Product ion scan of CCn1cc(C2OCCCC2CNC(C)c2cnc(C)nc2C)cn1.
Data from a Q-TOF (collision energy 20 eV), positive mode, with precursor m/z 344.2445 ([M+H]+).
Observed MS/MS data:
BIG PEAKS (> 30 %): 181.1343 [C10H17N2O+]; 164.1187 [C9H14N3+]; 135.0922 [C8H11N2+]
MID-SIZE PEAKS (5–30 %): 344.2446 [C19H30N5O+]; 210.1601 [C11H20N3O+]; 137.1078 [C8H13N2+]
SMALL PEAKS (≤ 5 %): 166.1338 [C9H16N3+]
CCS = 183.3
